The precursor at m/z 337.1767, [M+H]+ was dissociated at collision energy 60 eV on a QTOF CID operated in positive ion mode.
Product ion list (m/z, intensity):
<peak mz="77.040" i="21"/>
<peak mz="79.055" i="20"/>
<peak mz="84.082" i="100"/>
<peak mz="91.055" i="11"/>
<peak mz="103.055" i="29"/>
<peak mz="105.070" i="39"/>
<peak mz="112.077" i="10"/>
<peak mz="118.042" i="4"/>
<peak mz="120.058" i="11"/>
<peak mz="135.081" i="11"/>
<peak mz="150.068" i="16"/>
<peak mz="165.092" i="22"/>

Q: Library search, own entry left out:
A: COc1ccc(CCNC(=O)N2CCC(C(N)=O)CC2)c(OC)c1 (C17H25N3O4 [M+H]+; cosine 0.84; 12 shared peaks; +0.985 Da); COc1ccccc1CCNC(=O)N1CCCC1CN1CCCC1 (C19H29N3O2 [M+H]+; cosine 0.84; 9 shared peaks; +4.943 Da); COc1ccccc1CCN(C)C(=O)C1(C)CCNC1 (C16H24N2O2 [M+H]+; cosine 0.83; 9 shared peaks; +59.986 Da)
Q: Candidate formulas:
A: C10H24N8O3S (+0.6 ppm), C17H24N2O5 (+2.7 ppm), C12H22F2N6O3 (-8.1 ppm), C20H26F2S (-8.6 ppm); 39 CHNOPSFCl formulas within 10 ppm
Q: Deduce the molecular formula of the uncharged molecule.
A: C17H24N2O5
Q: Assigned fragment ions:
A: 165.092 C10H13O2+; 105.070 C8H9+; 103.055 C8H7+; 84.082 C5H10N+; 77.040 C6H5+
Q: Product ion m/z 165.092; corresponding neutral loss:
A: C7H12N2O3
Q: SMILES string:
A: c1cc(CCNC(=O)N2CCCC(C(=O)O)C2)c(OC)cc1OC
